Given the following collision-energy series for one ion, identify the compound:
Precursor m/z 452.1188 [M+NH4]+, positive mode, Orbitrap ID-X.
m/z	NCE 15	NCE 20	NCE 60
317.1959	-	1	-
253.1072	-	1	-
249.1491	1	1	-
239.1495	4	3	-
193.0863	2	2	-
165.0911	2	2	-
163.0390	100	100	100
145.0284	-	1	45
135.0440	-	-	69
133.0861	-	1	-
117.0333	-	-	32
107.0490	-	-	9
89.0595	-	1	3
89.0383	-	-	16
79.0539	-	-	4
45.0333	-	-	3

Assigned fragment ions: 163.0390 C9H7O3+, 145.0284 C9H5O2+, 135.0440 C8H7O2+, 117.0333 C8H5O+, 89.0383 C7H5+
Molecular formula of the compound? C20H18O11
Putative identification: Fukinolic acid
Compound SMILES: O=C(C=Cc1ccc(O)c(O)c1)OC(C(=O)O)C(O)(Cc1ccc(O)c(O)c1)C(=O)O
List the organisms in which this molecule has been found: Actaea racemosa, Petasites japonicus, Actaea simplex, among others
